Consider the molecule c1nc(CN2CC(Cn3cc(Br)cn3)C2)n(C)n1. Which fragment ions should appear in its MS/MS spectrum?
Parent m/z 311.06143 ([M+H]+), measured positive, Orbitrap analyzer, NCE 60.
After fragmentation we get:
55.05414   410; 82.06488   555; 96.05534   390; 158.95494   605; 171.96282   197; 184.97070   218; 198.98631   606; 228.01289   999
